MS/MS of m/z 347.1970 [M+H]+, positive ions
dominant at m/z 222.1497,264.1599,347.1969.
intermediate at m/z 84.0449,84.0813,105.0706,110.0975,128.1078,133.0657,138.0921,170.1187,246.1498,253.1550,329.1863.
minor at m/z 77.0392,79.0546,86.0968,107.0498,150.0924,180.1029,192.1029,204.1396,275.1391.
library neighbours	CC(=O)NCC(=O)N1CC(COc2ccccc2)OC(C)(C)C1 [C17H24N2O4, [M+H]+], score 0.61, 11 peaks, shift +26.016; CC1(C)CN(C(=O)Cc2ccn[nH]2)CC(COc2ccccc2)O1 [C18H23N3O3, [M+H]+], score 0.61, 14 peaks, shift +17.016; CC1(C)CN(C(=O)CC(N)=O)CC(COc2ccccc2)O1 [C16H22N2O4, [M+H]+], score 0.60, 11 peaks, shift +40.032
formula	C19H26N2O4
fragments	329.1863 C19H25N2O3+, 264.1599 C15H22NO3+, 253.1550 C13H21N2O3+, 246.1498 C15H20NO2+, 222.1497 C13H20NO2+, 170.1187 C9H16NO2+, 133.0657 C9H9O+, 84.0449 C4H6NO+
smiles	CC1(C)CN(C(=O)CC2CCC(=O)N2)CC(COc2ccccc2)O1
instrument	Bruker timsTOF Pro 2
collision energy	stepped 20/40/60 eV
ccs	187.2
